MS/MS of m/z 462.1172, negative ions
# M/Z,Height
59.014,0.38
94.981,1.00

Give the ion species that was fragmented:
[M+Cl]-
Monoisotopic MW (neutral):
427.1478
Which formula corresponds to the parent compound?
C19H25NO10
Annotate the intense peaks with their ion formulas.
59.014 C2H3O2-
What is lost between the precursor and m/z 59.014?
C17H22ClNO8
What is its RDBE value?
8
What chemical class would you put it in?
Carbohydrates and carbohydrate conjugates
Write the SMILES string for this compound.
OCC1(O)COC(OCC2OC(Oc3c[nH]c4ccccc34)C(O)C(O)C2O)C1O
MS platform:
Orbitrap ID-X
Energy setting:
NCE 60
